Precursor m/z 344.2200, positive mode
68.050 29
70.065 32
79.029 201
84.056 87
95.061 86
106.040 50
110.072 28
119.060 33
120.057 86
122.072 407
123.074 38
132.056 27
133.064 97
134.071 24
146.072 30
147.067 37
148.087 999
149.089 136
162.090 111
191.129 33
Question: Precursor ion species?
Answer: [M+H]+
Question: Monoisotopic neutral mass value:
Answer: 343.2121
Question: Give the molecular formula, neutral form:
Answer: C17H25N7O
Question: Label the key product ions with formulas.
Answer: 148.087 C8H10N3+; 122.072 C6H8N3+; 79.029 C4H3N2+
Question: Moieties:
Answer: amide; tertiary amine; piperazine; pyrazole
Question: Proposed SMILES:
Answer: CC(C(=O)Nc1ccnn1C(C)C)N1CCN(c2cnccn2)CC1
Question: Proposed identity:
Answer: N-[1-(propan-2-yl)-1H-pyrazol-5-yl]-2-[4-(pyrazin-2-yl)piperazin-1-yl]propanamide
Question: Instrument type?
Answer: Bruker timsTOF Pro 2
Question: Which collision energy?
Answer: 60 eV
Question: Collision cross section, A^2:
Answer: 190.2
